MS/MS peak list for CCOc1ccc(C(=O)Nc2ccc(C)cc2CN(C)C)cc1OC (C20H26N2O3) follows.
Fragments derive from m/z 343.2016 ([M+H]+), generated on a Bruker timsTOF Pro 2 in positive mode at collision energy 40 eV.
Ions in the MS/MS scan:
120.081 | 4 [C8H10N+]
123.045 | 5 [C7H7O2+]
146.061 | 100 [C9H8NO+]
151.040 | 53 [C8H7O3+]
179.071 | 41 [C10H11O3+]
Ion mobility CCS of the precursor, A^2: 190.8
